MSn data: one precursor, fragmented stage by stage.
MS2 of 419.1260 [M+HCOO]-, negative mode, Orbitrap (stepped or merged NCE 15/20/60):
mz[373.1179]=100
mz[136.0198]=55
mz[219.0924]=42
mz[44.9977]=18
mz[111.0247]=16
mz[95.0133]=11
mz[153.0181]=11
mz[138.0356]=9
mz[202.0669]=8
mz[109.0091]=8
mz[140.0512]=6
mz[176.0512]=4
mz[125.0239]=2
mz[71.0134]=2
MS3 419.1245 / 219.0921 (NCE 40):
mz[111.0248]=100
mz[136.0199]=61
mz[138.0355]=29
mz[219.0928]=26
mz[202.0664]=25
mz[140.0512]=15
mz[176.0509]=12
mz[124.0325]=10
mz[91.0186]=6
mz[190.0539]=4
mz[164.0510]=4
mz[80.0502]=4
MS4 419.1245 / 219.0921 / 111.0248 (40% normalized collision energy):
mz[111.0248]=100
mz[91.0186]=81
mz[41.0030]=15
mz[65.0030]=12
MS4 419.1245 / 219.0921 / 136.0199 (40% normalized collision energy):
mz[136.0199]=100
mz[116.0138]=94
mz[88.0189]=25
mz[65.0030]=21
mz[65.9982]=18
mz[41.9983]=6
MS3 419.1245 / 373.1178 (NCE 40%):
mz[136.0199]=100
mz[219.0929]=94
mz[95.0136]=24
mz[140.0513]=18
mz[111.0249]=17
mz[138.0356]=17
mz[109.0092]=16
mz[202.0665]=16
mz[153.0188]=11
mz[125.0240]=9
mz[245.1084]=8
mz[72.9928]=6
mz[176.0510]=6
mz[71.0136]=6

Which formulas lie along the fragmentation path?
C20H20FN2O7-, minus CH2O2 gives C19H18FN2O5-
Which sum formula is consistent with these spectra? C19H19FN2O5. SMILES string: O=c1cc(CO)oc(CN2CCC(c3noc4cc(F)ccc34)CC2)c1O.
